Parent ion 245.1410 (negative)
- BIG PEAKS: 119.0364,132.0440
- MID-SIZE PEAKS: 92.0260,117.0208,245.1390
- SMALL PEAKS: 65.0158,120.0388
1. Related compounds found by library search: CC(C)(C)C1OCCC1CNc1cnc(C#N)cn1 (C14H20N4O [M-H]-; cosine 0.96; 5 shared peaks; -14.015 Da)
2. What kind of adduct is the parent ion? [M-H]-
3. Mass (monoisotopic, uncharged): 246.1481
4. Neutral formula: C13H18N4O
5. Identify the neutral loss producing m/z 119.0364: C8H14O
6. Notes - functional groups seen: nitrile
7. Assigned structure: CC(C)C1OCCC1CNc1cnc(C#N)cn1
8. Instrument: Bruker timsTOF Pro 2
9. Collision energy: 40 eV
10. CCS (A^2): 161.0
